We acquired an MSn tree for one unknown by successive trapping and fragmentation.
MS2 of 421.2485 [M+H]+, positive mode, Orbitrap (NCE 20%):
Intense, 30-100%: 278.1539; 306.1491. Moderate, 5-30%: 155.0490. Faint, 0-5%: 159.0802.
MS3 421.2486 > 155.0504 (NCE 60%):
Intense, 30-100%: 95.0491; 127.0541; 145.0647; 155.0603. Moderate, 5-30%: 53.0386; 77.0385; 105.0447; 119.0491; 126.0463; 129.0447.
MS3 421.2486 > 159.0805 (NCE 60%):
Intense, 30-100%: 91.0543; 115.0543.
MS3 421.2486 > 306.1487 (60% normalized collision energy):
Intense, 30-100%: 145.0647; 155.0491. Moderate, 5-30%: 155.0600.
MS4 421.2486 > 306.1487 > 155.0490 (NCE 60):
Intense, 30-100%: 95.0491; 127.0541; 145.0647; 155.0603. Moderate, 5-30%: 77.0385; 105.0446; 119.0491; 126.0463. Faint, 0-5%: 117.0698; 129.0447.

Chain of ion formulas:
C26H33N2O3+ -(C15H22N2O2)-> C11H11O+
C26H33N2O3+ -(C6H13NO)-> C20H20NO2+ -(C9H13NO)-> C11H7O+
formula: C26H32N2O3
smiles: O=C(C1CC2CCCCC2N1C(=O)c1ccc2ccccc2c1)N1CCCC(O)CC1
